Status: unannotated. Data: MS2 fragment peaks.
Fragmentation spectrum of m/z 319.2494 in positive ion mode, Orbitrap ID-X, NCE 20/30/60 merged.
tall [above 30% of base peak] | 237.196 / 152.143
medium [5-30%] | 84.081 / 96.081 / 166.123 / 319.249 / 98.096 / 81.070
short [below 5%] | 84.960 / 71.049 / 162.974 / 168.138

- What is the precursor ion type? [M+H]+
- Which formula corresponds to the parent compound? C18H30N4O
- Inferred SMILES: Cc1nccn1CCCC(=O)N1CCC(CN2CCCC2)CC1
